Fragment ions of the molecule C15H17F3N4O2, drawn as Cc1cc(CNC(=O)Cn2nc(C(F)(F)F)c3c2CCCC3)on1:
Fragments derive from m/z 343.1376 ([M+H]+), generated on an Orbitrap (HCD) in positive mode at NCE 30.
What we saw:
95.0603/38(C5H7N2+)  96.0443/58(C5H6NO+)
111.0552/5(C5H7N2O+)  125.0711/6(C6H9N2O+)
185.0884/10(C9H11F2N2+)  203.0789/66(C9H10F3N2+)
218.1087/5  231.1047/7
247.1230/19  255.1240/22(C14H15N4O+)
275.1304/6(C14H16FN4O+)  283.1197/5(C15H15N4O2+)
303.1263/6(C15H16FN4O2+)  323.1313/100(C15H17F2N4O2+)
